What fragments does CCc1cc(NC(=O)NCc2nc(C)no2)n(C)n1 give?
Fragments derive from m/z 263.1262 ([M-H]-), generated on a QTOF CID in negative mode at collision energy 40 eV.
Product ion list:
94.0414 3
97.0047 22
109.0651 100
122.0719 11
124.0878 75
